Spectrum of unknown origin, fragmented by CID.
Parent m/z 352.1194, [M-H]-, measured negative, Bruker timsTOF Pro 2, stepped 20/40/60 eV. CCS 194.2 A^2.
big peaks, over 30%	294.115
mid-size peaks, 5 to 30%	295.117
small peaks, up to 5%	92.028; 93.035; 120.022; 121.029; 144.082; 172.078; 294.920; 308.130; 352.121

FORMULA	C20H19NO5
GROUPS	carboxylic acid; amide; benzene ring; pyrrolidine
NAME	2-[4-({3H-spiro[2-benzofuran-1,3'-pyrrolidin]-1'-yl}carbonyl)phenoxy]acetic acid
SMILES	O=C(O)COc1ccc(C(=O)N2CCC3(C2)OCc2ccccc23)cc1
